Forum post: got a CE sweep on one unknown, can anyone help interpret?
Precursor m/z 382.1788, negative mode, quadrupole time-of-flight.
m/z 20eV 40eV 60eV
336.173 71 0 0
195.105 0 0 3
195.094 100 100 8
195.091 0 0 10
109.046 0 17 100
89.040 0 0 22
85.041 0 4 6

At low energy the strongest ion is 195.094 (C10H12FN2O-), but at high energy 109.046 (C7H6F-) outgrows it.
Question: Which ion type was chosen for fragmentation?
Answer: [M+HCOO]-
Question: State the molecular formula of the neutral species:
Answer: C17H24FN3O3
Question: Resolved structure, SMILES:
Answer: Cc1ccc(C(=O)NCCNC(=O)NC(C)C2CCCO2)cc1F
Question: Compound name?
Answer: 3-fluoro-4-methyl-N-[2-({[1-(oxolan-2-yl)ethyl]carbamoyl}amino)ethyl]benzamide
